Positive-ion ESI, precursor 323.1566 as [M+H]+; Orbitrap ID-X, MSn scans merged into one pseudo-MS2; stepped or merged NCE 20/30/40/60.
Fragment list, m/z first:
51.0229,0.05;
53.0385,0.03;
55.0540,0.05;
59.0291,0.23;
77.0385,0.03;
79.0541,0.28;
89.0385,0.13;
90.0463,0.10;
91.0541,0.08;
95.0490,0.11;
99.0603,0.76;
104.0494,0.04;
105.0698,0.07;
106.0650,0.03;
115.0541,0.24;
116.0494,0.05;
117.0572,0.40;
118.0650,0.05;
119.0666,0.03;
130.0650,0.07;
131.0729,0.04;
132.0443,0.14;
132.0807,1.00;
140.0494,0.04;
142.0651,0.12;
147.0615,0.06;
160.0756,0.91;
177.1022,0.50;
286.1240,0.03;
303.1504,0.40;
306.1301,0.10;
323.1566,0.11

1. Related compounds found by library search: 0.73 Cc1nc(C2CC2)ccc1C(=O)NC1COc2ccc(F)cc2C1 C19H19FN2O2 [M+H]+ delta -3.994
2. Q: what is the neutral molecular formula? C17H20F2N2O2
3. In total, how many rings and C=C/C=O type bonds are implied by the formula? 8
4. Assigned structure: NC(=O)C1Cc2ccccc2N(C(=O)C2CCCC(F)(F)C2)C1
